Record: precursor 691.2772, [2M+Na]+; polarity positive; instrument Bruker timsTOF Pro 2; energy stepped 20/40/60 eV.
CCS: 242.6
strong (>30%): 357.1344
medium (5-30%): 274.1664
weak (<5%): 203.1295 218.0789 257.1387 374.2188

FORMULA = C16H19FN4O3
GROUPS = amide, benzene ring, aryl fluoride
SMILES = c1(C2CCOC2CN(C)C(=O)COc2ccccc2F)ncn[nH]1
NAME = 2-(2-fluorophenoxy)-N-methyl-N-{[(2S,3S)-3-(1H-1,2,4-triazol-5-yl)oxolan-2-yl]methyl}acetamide
